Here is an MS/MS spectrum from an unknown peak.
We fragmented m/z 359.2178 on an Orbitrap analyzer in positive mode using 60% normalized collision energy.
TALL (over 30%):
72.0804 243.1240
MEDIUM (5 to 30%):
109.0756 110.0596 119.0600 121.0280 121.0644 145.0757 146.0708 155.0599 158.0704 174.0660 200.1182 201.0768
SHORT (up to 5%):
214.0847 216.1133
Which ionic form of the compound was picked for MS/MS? [M+H]+
Formula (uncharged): C18H26N6O2
What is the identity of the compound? (2S)-2-({[1-(4-methylpyridin-2-yl)-5-propyl-1H-pyrazol-4-yl]carbamoyl}amino)pentanamide
Structure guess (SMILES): CCCc1c(NC(=O)NC(CCC)C(N)=O)cnn1-c1cc(C)ccn1
